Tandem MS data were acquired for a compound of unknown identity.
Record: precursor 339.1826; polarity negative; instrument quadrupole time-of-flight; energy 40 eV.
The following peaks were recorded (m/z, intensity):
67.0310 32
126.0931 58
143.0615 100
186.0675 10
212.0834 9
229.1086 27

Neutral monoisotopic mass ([M-H]-): 339.1826 + 1.0073 = 340.1899 Da
Neutral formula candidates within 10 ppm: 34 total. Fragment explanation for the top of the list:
C19H24N4O2 -0.1 ppm, 100%
C16H25FN4O3 -3.5 ppm, 80%
C12H21FN10O +4.4 ppm, 96%
C17H29N2O3P -5.0 ppm, 100%
Fragment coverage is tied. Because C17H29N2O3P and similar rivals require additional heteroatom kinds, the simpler C19H24N4O2 is chosen (-0.1 ppm; RDBE 10).
Consistent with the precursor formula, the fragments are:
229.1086 C12H13N4O-, loss of C7H10O
212.0834 C12H10N3O-, loss of C7H13NO
186.0675 C10H8N3O-, loss of C9H15NO
143.0615 C9H7N2-, loss of C10H16N2O2
126.0931 C7H12NO-, loss of C12H11N3O
67.0310 C3H3N2-, loss of C16H20N2O2
Portions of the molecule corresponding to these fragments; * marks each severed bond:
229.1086 *NCCNC(=O)c1cccc(-n2ccnc2)c1
212.0834 *CCNC(=O)c1cccc(-n2ccnc2)c1
186.0675 *NC(=O)c1cccc(-n2ccnc2)c1
143.0615 *c1cccc(-n2ccnc2)c1
Best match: O=C(NCCNC(=O)C1CCCCC1)c1cccc(-n2ccnc2)c1 [C19H24N4O2]
